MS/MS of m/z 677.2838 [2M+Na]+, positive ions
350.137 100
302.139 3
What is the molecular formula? C19H21NO4
Which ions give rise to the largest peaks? 350.137 C19H21NNaO4+
Rings/DBs: 10
Annotated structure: Cc1ccccc1OCC(O)COc1ccc2c(c1)CCC(=O)N2
Instrument: Bruker timsTOF Pro 2
CE: stepped 20/40/60 eV
Collision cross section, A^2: 257.7
